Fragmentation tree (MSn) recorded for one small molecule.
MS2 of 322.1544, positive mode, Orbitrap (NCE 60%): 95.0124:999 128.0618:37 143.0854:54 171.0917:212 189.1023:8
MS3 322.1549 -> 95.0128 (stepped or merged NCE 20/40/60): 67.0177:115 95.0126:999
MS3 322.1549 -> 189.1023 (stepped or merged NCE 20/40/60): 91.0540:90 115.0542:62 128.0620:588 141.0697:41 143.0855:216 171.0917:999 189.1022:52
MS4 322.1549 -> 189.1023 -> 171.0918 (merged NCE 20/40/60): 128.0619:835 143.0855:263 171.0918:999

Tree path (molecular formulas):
C19H20N3O2+ -(C14H17N3)-> C5H3O2+
Note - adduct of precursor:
[M+H]+
Neutral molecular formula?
C19H19N3O2
Compound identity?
3-furyl[2-(3-methylphenyl)-7,8-dihydro-4H-pyrazolo[1,5-a][1,4]diazepin-5(6H)-yl]methanone
Putative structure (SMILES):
Cc1cccc(-c2cc3n(n2)CCCN(C(=O)c2ccoc2)C3)c1
